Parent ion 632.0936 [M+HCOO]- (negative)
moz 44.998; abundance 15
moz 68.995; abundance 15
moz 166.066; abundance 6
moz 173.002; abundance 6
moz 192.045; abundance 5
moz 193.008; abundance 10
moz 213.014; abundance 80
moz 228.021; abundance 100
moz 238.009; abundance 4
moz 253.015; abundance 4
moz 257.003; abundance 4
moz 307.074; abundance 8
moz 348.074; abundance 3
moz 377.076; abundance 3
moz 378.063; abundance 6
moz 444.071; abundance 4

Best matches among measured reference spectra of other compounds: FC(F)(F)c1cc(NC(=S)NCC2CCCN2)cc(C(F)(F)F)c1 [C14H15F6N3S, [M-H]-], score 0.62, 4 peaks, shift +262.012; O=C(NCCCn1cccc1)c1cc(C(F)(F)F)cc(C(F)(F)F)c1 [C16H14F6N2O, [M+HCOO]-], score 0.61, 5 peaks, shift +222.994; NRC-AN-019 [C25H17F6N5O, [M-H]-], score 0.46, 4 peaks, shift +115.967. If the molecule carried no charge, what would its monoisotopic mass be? 587.0948. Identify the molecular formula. C28H16ClF6N5O. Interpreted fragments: 166.066 C12H8N-; 68.995 CF3-. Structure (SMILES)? O=C(c1ccccc1Cl)c1cccnc1-c1nnn(Cc2cc(C(F)(F)F)cc(C(F)(F)F)c2)c1-c1ccncc1. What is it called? Tradipitant. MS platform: Orbitrap ID-X. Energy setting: NCE 60%.
